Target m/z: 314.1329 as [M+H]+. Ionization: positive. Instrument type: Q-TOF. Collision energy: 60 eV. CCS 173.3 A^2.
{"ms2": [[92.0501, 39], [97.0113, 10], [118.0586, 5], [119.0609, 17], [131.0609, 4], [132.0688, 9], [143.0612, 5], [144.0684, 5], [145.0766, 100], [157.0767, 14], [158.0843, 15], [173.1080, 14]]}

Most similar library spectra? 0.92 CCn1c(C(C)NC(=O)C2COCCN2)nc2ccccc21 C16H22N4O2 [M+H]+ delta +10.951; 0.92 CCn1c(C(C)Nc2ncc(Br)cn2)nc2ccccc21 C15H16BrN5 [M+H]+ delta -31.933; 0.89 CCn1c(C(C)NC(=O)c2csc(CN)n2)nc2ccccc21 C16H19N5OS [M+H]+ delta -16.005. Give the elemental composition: C17H19N3OS. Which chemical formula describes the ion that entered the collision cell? C17H20N3OS+. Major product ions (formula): 173.1080 C11H13N2+, 158.0843 C10H10N2+, 157.0767 C10H9N2+, 145.0766 C9H9N2+, 119.0609 C7H7N2+. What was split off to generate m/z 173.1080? C6H7NOS. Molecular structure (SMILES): CCn1c(C(C)NC(=O)Cc2cccs2)nc2ccccc21.
